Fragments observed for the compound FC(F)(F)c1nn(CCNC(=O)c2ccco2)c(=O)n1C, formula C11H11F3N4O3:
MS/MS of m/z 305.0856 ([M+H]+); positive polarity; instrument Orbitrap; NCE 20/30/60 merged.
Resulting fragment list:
95.0126 (Intensität 100)
194.0538 (Intensität 69)
237.0596 (Intensität 46)
138.0551 (Intensität 33)
305.0860 (Intensität 22)
42.0337 (Intensität 8)
287.0755 (Intensität 5)
137.0321 (Intensität 3)
